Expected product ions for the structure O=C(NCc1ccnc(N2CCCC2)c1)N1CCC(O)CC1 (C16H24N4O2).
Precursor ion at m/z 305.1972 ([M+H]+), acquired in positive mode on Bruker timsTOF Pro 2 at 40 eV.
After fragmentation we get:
| m/z (Th) | Height [%] | ion |
| ----- | ----- | ----- |
| 204.113 | 100 | C11H14N3O+ |
| 162.067 | 9 | C8H8N3O+ |
| 202.097 | 8 | C11H12N3O+ |
CCS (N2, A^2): 179.9
